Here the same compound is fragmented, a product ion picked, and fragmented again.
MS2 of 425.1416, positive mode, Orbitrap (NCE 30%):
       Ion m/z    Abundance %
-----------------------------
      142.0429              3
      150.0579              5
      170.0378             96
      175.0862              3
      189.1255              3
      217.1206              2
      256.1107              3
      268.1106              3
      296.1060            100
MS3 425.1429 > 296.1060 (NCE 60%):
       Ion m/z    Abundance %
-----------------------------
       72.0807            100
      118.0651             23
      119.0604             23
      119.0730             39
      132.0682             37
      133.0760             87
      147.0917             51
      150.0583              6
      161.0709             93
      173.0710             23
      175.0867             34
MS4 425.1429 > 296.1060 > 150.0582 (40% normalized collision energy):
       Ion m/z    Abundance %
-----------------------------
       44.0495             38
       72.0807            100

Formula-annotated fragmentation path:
C17H25N6O3S2+ -(C4H7N3S)-> C13H18N3O3S+ -(C8H6N2O)-> C5H12NO2S+
adduct: [M+H]+
formula: C17H24N6O3S2
smiles: Cc1nnc(SCC(=O)Nc2ccccc2N2CCN(S(C)(=O)=O)CC2)n1C
